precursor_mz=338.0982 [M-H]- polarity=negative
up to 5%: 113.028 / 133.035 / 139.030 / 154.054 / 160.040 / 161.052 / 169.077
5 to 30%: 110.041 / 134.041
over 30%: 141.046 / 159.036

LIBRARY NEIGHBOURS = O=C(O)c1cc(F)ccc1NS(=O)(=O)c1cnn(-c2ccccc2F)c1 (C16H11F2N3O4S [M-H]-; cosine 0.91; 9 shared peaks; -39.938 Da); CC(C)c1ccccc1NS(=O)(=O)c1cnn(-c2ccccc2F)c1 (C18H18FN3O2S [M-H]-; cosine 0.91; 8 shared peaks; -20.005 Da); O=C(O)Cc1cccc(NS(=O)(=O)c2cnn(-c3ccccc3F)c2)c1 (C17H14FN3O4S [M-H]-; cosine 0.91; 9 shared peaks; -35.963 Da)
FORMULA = C15H18FN3O3S
PRECURSOR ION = C15H17FN3O3S-
FRAGMENTS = 161.052 C9H6FN2-; 159.036 C9H4FN2-; 141.046 C9H5N2-; 139.030 C9H3N2-
SMILES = O=S(=O)(NC1(CCO)CCC1)c1cnn(-c2ccccc2F)c1
INSTRUMENT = Bruker timsTOF Pro 2
COLLISION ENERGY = 60 eV
CCS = 179.8
